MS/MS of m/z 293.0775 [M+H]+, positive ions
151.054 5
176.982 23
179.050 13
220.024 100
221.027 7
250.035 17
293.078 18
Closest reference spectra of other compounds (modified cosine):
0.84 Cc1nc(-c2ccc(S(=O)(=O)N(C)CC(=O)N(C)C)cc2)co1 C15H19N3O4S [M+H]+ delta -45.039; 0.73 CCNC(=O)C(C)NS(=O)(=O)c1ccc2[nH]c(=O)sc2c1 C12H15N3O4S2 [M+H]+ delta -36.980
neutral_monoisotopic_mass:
292.0693
What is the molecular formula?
C11H14F2N2O3S
Main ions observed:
250.035 C9H10F2NO3S+, 220.024 C8H8F2NO2S+, 176.982 C6H3F2O2S+, 151.054 C4H11N2O2S+
Enter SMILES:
CN(C)C(=O)CN(C)S(=O)(=O)c1c(F)cccc1F
MS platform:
Bruker timsTOF Pro 2
CE:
20 eV
Collision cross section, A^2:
154.8
